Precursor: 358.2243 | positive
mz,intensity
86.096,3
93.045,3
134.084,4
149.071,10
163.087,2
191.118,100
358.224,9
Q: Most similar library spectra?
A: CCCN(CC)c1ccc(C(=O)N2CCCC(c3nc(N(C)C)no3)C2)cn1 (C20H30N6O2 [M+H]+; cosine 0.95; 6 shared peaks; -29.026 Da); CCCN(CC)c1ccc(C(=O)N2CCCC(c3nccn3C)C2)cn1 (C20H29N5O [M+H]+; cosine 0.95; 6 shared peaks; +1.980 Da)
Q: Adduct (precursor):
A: [M+H]+
Q: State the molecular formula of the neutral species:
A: C19H27N5O2
Q: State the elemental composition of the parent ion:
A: C19H28N5O2+
Q: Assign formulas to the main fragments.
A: 191.118 C11H15N2O+; 149.071 C8H9N2O+; 134.084 C8H10N2+
Q: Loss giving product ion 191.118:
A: C8H13N3O
Q: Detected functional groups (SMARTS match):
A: amide, methoxy, pyridine, pyrrolidine, imidazole
Q: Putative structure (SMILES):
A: n1cc(C(=O)N2CC(OC)CC2c2ncc[nH]2)ccc1N(CC)CCC
Q: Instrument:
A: Bruker timsTOF Pro 2
Q: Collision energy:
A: stepped 20/40/60 eV
Q: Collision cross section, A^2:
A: 195.4
